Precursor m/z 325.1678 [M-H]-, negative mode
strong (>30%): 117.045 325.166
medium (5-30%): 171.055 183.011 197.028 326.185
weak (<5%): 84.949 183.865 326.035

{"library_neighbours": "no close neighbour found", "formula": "C18H22N4O2", "groups": "amide; tertiary amine; nitrile; benzene ring; piperazine", "smiles": "C(=O)(CCN1CCN(C(=O)C2CC2)CC1)Nc1ccc(C#N)cc1", "instrument": "Bruker timsTOF Pro 2", "collision_energy": "20/40/60 eV combined", "ccs": "197.6"}
